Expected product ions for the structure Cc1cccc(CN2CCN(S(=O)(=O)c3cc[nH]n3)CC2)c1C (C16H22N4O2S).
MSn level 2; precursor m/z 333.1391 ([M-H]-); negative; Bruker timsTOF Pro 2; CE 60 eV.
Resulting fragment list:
215.061 (6, C7H11N4O2S-), 130.992 (14, C3H3N2O2S-), 129.988 (3), 129.985 (18, C3H2N2O2S-), 82.017 (3), 66.036 (2, C4H4N-), 66.025 (10), 65.015 (100, C3HN2-), 63.964 (2, O2S-)
